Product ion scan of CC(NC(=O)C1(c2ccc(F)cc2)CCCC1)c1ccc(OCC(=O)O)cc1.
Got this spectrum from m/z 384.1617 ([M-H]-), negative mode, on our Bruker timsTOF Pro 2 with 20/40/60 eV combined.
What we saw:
tall, > 30 %: [119.050, 384.162]
medium, 5–30 %: [206.099, 326.157]
short, ≤ 5 %: [133.066]
Ion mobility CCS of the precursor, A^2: 191.7
